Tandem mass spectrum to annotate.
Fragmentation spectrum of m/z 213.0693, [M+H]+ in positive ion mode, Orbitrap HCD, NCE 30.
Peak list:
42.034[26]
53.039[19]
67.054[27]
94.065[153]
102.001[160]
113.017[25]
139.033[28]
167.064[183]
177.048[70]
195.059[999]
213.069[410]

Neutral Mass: 212.0619
Precursor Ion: C9H13N2O2S+
Fragments: 195.059 C9H11N2OS+; 167.064 C8H11N2S+; 94.065 C6H8N+
Neutral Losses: H2O (water) to 195.059, CH2O2 (formic acid (or H2O + CO)) to 167.064
Formula: C9H12N2O2S
Rdbe: 5
Groups: carboxylic acid; piperidine; thiazole
Smiles: O=C(O)C1CCCN(c2nccs2)C1
Name: 1-(thiazol-2-yl)piperidine-3-carboxylic acid
